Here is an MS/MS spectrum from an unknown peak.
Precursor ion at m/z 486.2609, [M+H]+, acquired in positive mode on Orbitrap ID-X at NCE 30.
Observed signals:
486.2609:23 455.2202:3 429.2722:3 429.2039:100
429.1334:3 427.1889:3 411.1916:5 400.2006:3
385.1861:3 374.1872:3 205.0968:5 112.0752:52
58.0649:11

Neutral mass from [M+H]+: 486.2609 - 1.0073 = 485.2536 Da.
Against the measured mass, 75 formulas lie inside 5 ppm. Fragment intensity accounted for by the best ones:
C27H31N7O2 -0.6 ppm, 96%
C19H35N9O4S +0.7 ppm, 94%
C17H37F2N9OS2 +1.2 ppm, 94%
C17H37FN7O6P +1.9 ppm, 95%
C22H31F4N7O +2.1 ppm, 96%
Fragment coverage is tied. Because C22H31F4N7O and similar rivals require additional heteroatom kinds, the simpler C27H31N7O2 is chosen (-0.6 ppm; RDBE 16).
Fragment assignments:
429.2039 C24H25N6O2+, loss of C3H7N
427.1889 C24H23N6O2+, loss of C3H9N
411.1916 C24H23N6O+, loss of C3H9NO
205.0968 C11H13N2O2+, loss of C16H19N5
58.0649 C3H8N+, loss of C24H24N6O2
Best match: C=CC(=O)Nc1cc(Nc2nccc(-c3cn(C)c4ccccc34)n2)c(OC)cc1N(C)CCNC [C27H31N7O2]
What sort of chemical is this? Benzenoids > Benzene and substituted derivatives > Anilides
